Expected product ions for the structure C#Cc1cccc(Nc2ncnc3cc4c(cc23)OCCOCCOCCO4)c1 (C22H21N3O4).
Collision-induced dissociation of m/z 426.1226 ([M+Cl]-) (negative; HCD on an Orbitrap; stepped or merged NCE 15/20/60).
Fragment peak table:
        MZ     Height
=====================
  390.1440        100
  302.0905          6
  300.0765          8
  286.0604         13
  274.0605          8
  272.0807          5
  246.0657          8
  244.0867          4
